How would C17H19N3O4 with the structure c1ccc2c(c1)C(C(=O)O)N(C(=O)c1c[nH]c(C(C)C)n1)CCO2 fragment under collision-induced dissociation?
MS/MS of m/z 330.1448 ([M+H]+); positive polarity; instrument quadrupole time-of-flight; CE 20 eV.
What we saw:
S (> 30 %) at m/z 137.071; 148.076; 284.140; 330.145.
M (5–30 %) at m/z 155.082; 180.113; 194.082.
W (≤ 5 %) at m/z 302.150.
CCS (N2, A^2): 179.3
